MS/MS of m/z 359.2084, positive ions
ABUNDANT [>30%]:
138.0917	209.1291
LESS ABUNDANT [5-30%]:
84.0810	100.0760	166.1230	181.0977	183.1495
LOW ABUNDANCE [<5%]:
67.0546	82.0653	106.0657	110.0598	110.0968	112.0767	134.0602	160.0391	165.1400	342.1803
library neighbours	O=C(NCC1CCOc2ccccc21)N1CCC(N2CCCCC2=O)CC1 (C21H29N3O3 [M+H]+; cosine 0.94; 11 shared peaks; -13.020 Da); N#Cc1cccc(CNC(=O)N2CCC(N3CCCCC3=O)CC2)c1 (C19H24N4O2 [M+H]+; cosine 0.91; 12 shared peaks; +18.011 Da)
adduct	[M+H]+
formula	C19H26N4O3
fragments	209.1291 C11H17N2O2+, 183.1495 C10H19N2O+, 181.0977 C9H13N2O2+, 166.1230 C10H16NO+, 138.0917 C8H12NO+, 100.0760 C5H10NO+, 84.0810 C5H10N+
diagnostic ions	84.0810 = tetrahydropyridinium (piperidine type)
smiles	NC(=O)c1ccc(CNC(=O)N2CCC(N3CCCCC3=O)CC2)cc1
instrument	Bruker timsTOF Pro 2
collision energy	40 eV
ccs	179.5
